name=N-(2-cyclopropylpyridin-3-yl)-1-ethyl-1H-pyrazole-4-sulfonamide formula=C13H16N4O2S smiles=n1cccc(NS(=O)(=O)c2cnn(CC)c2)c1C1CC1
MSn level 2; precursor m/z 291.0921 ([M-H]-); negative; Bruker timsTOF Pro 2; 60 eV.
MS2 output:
s (above 30% of base peak): 95.0607 [C5H7N2-] | m (5-30%): 117.0457 [C7H5N2-], 131.0613 [C8H7N2-] | w (below 5%): 80.0373 [C4H4N2-], 93.0450 [C5H5N2-]
